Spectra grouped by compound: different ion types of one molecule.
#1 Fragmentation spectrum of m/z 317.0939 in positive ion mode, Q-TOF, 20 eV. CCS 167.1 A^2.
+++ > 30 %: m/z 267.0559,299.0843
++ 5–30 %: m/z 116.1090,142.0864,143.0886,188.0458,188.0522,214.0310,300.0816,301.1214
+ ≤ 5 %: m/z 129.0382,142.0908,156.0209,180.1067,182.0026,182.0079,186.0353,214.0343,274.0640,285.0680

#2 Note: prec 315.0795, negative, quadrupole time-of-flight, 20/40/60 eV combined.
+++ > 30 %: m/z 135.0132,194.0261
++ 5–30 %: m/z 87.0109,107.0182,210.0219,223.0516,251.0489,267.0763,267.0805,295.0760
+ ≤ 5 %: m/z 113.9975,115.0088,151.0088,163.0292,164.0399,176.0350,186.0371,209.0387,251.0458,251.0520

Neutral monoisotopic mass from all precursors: 316.0866 from 317.0939 as [M+H]+; 316.0868 from 315.0795 as [M-H]-.
FORMULA	C13H14F2N2O5
FRAGMENTS	from the [M-H]- precursor, 295.0760 C13H12FN2O5-, 267.0763 C12H12FN2O4-, 251.0458 C11H8FN2O4-, 194.0261 C9H5FNO3-, 107.0182 C6H2FN-
SMILES	COC(=O)c1cc(NC(=O)C(=O)NCC(C)O)c(F)cc1F
